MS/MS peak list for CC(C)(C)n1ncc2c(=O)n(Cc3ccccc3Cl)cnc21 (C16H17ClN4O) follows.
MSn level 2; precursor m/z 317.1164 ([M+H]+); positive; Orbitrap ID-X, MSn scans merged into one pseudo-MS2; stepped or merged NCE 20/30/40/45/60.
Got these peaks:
{"mz_values": [63.023, 65.038, 72.984, 78.034, 89.038, 90.046, 98.999, 125.015, 136.076, 141.021, 261.054, 317.115], "intensity_values": [79, 26, 63, 21, 202, 97, 111, 1000, 22, 70, 604, 100], "ann": ["", "", "", "", "C7H5+", "C7H6+", "", "C7H6Cl+", "", "", "C12H10ClN4O+", "C16H18ClN4O+"]}
